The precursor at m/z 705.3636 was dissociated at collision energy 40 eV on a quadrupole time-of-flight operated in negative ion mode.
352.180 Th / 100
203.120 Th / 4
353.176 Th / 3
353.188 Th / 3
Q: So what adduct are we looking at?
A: [2M-H]-
Q: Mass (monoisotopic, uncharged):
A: 353.1852
Q: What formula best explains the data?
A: C19H23N5O2
Q: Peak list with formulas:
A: 203.120 C12H15N2O-
Q: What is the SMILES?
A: O=C(Nc1ccccc1)C1CCCN(C(=O)C2CCc3[nH]nnc3C2)C1
